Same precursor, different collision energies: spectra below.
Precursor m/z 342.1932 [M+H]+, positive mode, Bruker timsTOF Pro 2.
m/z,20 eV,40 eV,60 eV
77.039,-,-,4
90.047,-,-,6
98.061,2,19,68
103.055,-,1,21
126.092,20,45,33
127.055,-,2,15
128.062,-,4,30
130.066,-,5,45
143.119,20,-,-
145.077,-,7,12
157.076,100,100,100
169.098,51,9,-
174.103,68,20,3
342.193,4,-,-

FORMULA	C18H23N5O2
SMILES	O=C(NCCCN1CCCC1=O)NCc1ccc(-n2cccn2)cc1
NAME	3-[3-(2-oxopyrrolidin-1-yl)propyl]-1-{[4-(1H-pyrazol-1-yl)phenyl]methyl}urea
